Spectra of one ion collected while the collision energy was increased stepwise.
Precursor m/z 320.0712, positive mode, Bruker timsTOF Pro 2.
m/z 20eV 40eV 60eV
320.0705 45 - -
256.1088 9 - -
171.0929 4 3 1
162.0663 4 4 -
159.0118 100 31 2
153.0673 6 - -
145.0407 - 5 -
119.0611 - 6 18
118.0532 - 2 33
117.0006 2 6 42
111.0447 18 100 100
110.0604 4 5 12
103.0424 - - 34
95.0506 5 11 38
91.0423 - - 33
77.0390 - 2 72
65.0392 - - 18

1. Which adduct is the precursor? [M+H]+
2. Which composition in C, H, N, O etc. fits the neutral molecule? C14H13N3O4S
3. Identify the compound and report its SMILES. Cc1cc(S(=O)(=O)Nc2nnc(-c3ccccc3)o2)c(C)o1
